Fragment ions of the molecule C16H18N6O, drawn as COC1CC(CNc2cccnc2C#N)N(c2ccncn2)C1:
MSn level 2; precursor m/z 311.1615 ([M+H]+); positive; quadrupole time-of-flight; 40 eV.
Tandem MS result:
> 30 %: m/z 192.1137,120.0564,160.0877,121.0640
5–30 %: m/z 108.0565,134.0720,152.0824,137.0588,158.0723,184.0870,132.0560,149.0951
